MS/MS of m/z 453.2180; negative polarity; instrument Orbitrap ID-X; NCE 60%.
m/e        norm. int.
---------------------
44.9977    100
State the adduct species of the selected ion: [M+HCOO]-. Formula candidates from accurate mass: C21H38Cl2O3 (0.0 ppm), C18H26F2N8O (+0.1 ppm), C20H32N4O3S (+0.7 ppm), C26H33O2P (-4.9 ppm), C19H34ClF5O (-5.0 ppm); 37 CHNOPSFCl formulas within 5 ppm. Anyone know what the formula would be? C20H32N4O3S. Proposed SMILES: CC(C)n1cnc(S(=O)(=O)N2CCC(C(=O)NCCC3=CCCCC3)CC2)c1. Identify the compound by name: N-[2-(CYCLOHEX-1-EN-1-YL)ETHYL]-1-{[1-(PROPAN-2-YL)-1H-IMIDAZOL-4-YL]SULFONYL}PIPERIDINE-4-CARBOXAMIDE.
